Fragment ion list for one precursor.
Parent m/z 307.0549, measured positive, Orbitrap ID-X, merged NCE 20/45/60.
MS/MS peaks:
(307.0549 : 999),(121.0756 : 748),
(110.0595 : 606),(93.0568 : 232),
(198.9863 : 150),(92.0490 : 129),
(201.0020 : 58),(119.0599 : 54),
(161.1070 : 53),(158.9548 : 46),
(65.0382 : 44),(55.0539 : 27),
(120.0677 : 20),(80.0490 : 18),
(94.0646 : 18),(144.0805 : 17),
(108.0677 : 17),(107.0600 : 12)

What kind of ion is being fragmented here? [M+H]+. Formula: C13H15BrN4. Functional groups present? tertiary amine; pyridine; pyrazole; aryl bromide. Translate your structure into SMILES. Brc1cnn(CC2CN(Cc3ccccn3)C2)c1.
